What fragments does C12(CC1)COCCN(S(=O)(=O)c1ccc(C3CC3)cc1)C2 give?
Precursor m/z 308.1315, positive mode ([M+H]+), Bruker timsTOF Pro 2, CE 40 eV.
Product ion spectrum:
- medium, 5–30 %: 69.070 [C5H9+], 79.055 [C6H7+], 112.077 [C6H10NO+], 127.099 [C7H13NO+], 133.064, 146.059, 163.067 [C6H13NO2S+], 224.072 [C11H14NO2S+]
- tall, > 30 %: 91.056 [C7H7+], 96.081 [C6H10N+], 110.097 [C7H12N+], 115.054 [C9H7+], 116.061 [C9H8+], 117.070 [C9H9+], 181.032 [C9H9O2S+]
CCS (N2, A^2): 169.1
